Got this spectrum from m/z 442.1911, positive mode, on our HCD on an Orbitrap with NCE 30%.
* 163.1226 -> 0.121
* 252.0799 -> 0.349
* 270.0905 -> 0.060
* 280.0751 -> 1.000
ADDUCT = [M+H]+
FORMULA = C22H27N5O3S
FRAGMENTS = 280.0751 C12H14N3O3S+, 252.0799 C11H14N3O2S+, 163.1226 C10H15N2+
SMILES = CC(C)CN1C(=O)CSc2cnn(CC(=O)N3CCN(c4ccccc4)CC3)c(=O)c21
